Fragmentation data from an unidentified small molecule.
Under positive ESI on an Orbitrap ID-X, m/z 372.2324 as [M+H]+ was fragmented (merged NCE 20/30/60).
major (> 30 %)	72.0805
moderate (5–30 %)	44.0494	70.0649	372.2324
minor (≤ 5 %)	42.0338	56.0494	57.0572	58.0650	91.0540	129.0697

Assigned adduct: [M+H]+. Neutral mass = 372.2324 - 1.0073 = 371.2251 Da.
Elemental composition C26H29NO (+0.6 ppm, RDBE 13), picked from 19 formulas within 5 ppm.
Explaining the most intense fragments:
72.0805 C4H10N+, loss of C22H20O
70.0649 C4H8N+, loss of C22H22O
44.0494 C2H6N+, loss of C24H24O
Proposed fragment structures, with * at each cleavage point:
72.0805 *CCN(C)C
70.0649 *CCN(C)C
Biosynthetic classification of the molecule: Shikimates and Phenylpropanoids / Flavonoids / Chalcones
We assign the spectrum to tamoxifen, formula C26H29NO, SMILES CCC(=C(c1ccccc1)c1ccc(OCCN(C)C)cc1)c1ccccc1.
